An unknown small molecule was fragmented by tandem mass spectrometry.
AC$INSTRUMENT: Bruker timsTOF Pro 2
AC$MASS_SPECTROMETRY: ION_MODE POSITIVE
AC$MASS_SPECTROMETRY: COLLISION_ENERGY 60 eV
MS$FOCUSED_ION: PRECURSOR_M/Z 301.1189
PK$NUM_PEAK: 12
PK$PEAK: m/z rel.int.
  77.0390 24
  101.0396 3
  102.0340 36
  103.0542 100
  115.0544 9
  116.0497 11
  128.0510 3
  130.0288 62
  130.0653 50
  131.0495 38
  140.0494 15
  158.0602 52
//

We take [M+H]+, so the intact neutral weighs 301.1189 - 1.0073 = 300.1116 Da.
Formula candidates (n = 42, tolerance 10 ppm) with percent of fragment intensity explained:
C9H16N8O2S -0.2 ppm, 100%
C16H16N2O4 +2.1 ppm, 100%
C17H12N6 -2.4 ppm, 100%
C14H13FN6O -6.2 ppm, 100%
C16H17ClN4 -8.5 ppm, 100%
Tie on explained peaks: C16H16N2O4 vs C17H12N6. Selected C16H16N2O4 at +2.1 ppm, RDBE 10.
Interpreting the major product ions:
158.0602 C10H8NO+, loss of C6H9NO3
140.0494 C10H6N+, loss of C6H11NO4
130.0653 C9H8N+, loss of C7H9NO4
116.0497 C8H6N+, loss of C8H11NO4
77.0390 C6H5+, loss of C10H12N2O4; phenyl
Possible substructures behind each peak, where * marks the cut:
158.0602 *c1[nH]c(=O)c2ccccc2c1C
Final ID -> Cc1c(C(=O)NC2CC(C(=O)O)C2)[nH]c(=O)c2ccccc12 | C16H16N2O4
